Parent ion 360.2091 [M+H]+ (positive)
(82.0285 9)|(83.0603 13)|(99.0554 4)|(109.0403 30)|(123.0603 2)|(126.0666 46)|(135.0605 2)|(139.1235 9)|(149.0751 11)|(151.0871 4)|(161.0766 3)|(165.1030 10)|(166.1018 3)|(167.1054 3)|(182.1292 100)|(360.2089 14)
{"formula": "C20H26FN3O2", "fragments": "182.1292 C9H16N3O+, 151.0871 C8H11N2O+, 149.0751 C10H10F+, 139.1235 C8H15N2+, 126.0666 C5H8N3O+, 83.0603 C4H7N2+", "smiles": "Cn1cc(C(=O)NC2(c3cccc(F)c3)CCOCC2)c(C(C)(C)C)n1", "instrument": "Bruker timsTOF Pro 2", "collision_energy": "40 eV", "ccs": "193.0"}
